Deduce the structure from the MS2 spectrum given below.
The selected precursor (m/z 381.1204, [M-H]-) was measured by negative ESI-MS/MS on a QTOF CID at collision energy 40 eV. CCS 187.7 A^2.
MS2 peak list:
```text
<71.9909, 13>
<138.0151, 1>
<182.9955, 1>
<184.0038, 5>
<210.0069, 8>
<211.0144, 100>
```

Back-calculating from [M-H]-, 381.1204 + 1.0073 yields a neutral mass of 382.1277 Da.
My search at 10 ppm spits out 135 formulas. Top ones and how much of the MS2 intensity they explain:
C17H20F2N4O2S +0.5 ppm, 100%
C10H20F2N10S2 -1.3 ppm, 100%
C12H18N10O3S -1.9 ppm, 100%
Fragment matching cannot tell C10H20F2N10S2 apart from C17H20F2N4O2S; the correct formula is C17H20F2N4O2S (+0.5 ppm, RDBE 9).
Going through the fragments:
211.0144 C9H5F2N2S-, loss of C8H14N2O2
210.0069 C9H4F2N2S-, loss of C8H15N2O2
Parts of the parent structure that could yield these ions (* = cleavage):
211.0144 *Nc1nc(-c2ccc(F)c(F)c2)cs1
210.0069 *Nc1nc(-c2ccc(F)c(F)c2)cs1
Everything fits CN(CC(=O)Nc1nc(-c2ccc(F)c(F)c2)cs1)CC(=O)NC(C)C, a C17H20F2N4O2S molecule.
